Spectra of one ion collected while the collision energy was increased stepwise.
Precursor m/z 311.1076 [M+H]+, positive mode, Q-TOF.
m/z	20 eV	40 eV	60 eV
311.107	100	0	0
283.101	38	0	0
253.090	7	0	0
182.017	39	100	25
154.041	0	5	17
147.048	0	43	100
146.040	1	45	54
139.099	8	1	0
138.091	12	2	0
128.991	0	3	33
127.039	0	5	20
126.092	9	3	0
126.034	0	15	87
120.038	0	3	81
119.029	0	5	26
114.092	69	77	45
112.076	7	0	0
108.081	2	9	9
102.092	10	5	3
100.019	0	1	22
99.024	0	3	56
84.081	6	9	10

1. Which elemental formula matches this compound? C14H16ClFN4O
2. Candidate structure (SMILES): OCC1CCCN1Cc1cn(-c2ccc(F)c(Cl)c2)nn1
